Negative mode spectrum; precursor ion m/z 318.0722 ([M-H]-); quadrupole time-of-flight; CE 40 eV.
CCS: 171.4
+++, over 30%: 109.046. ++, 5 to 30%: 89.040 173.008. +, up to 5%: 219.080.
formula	C15H14FN3O2S
precursor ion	C15H13FN3O2S-
fragments	173.008 C7H6FO2S-; 109.046 C7H6F-
smiles	CNc1ccc(C#N)cc1NS(=O)(=O)c1ccc(C)cc1F
